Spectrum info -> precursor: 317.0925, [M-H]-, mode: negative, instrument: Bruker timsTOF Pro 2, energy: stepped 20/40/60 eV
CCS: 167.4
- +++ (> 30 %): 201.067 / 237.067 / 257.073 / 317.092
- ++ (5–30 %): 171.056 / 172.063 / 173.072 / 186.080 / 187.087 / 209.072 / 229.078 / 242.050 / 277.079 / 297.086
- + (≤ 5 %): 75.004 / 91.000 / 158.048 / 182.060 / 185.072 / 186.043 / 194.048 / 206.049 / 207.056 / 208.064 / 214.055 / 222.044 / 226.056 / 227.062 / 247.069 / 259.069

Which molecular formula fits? C14H14F4N2O2. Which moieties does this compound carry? benzene ring; pyrimidine. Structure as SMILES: FC(F)C(F)(F)COCc1nc2ccc(CC)cc2c(=O)[nH]1.
